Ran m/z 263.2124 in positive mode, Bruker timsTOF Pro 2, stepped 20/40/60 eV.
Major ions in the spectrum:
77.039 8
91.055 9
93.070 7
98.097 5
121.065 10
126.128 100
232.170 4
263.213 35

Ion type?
[M+H]+
Q: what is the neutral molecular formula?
C16H26N2O
SMILES:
CN1CCC(C)(CNCc2ccc(CO)cc2)CC1
Q: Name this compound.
[4-({[(1,4-dimethylpiperidin-4-yl)methyl]amino}methyl)phenyl]methanol
